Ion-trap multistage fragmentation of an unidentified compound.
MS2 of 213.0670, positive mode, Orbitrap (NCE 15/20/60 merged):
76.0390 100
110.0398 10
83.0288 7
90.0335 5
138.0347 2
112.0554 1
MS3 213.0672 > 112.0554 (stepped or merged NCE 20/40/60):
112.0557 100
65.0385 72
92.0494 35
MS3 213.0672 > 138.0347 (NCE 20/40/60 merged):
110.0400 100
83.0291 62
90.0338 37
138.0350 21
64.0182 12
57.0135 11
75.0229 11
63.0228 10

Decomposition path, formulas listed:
C9H10FN2O3+ -(C3H3NO3)-> C6H7FN+
C9H10FN2O3+ -(C2H5NO2)-> C7H5FNO+
adduct	[M+H]+
formula	C9H9FN2O3
smiles	c1cccc(F)c1NC(=O)NCC(=O)O
